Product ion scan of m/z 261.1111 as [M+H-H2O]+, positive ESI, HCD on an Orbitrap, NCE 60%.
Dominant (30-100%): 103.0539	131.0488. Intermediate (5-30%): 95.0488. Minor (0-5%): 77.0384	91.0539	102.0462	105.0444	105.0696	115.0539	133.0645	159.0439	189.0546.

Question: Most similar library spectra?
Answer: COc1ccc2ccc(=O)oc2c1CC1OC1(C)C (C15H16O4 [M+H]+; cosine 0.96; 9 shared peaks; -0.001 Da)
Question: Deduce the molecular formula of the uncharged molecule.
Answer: C15H18O5
Question: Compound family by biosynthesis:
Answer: Shikimates and Phenylpropanoids / Coumarins / Simple coumarins
Question: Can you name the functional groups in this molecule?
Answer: alcohol, methoxy, benzene ring
Question: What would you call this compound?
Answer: Meranzin
Question: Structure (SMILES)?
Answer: COc1ccc2ccc(=O)oc2c1CC(O)C(C)(C)O
Question: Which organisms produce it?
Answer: Murraya paniculata, Phebalium tuberculosum, among others
